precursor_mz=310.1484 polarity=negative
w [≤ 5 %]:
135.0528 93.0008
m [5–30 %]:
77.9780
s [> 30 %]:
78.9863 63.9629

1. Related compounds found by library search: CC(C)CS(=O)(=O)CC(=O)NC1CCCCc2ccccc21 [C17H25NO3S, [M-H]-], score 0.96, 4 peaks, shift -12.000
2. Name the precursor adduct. [M-H]-
3. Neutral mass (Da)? 311.1555
4. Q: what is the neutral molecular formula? C16H25NO3S
5. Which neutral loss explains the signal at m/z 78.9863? C15H21NO
6. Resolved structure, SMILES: Cc1cccc(C(C)(C)NC(=O)CS(=O)(=O)CC(C)C)c1
7. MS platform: Bruker timsTOF Pro 2
8. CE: 60 eV
9. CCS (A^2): 177.7
